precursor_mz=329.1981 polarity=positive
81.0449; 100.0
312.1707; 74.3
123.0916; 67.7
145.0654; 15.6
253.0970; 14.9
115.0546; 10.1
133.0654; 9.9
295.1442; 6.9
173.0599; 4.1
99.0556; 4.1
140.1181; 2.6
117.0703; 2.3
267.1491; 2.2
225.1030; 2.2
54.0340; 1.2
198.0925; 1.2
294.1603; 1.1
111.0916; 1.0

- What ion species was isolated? [M+H]+
- Best-fit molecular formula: C18H24N4O2
- In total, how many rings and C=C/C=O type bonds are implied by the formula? 9
- Compound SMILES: COc1cccc2c1CCC2(N)C(=O)NCc1ccn(C(C)C)n1
- Instrument: Orbitrap ID-X
- Which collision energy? stepped or merged NCE 15/20/60
